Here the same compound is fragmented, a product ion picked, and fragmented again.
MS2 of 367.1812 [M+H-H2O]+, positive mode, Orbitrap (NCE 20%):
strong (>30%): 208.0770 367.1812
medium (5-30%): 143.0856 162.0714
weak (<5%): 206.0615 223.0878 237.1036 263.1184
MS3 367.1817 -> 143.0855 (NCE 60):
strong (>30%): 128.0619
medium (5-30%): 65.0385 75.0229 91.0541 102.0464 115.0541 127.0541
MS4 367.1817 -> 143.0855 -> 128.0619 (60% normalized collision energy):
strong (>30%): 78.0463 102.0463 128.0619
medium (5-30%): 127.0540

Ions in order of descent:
C22H24FN2O2+ -(C11H13FN2O2)-> C11H11+ -(CH3)-> C10H8+
Q: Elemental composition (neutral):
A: C22H25FN2O3
Q: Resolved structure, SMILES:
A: O=C(NCC1(C(O)c2ccccc2)CC1)c1cc(F)ccc1N1CCOCC1
